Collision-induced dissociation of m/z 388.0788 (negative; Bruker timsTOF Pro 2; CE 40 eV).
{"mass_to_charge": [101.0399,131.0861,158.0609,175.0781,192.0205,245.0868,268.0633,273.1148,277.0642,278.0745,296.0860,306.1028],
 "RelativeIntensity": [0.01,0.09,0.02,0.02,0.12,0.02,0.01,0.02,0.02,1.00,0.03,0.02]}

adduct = [M-H]-
neutral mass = 389.0852
candidate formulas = C11H20ClF4NO7 (-0.9 ppm), C20H20ClNO3S (+2.1 ppm), C18H16F5NOS (-3.1 ppm), C21H15N3O3S (+6.8 ppm), C13H25FNO5PS2 (-9.0 ppm); 163 CHNOPSFCl formulas within 10 ppm
formula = C20H20ClNO3S
precursor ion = C20H19ClNO3S-
rdbe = 11
smiles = N(C)(C(=O)c1ccc(C2CCC2)cc1)C1CS(=O)(=O)c2ccc(Cl)cc21
